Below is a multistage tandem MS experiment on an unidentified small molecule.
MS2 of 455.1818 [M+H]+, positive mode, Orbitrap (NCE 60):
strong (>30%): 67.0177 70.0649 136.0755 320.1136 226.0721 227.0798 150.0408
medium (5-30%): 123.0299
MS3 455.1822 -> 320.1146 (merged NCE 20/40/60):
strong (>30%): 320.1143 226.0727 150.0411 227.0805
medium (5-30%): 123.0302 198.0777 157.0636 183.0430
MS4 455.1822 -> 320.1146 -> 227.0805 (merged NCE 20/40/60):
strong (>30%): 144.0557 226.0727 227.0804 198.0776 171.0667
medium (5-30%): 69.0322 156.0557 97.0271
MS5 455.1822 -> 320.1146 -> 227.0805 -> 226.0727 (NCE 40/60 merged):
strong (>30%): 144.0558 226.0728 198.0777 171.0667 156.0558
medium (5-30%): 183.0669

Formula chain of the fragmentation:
C25H23N6O3+ -(C8H9NO)-> C17H14N5O2+
- What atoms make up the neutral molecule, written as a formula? C25H22N6O3
- What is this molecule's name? Tirabrutinib
- What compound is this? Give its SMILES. CC#CC(=O)N1CCC(n2c(=O)n(-c3ccc(Oc4ccccc4)cc3)c3c(N)ncnc32)C1
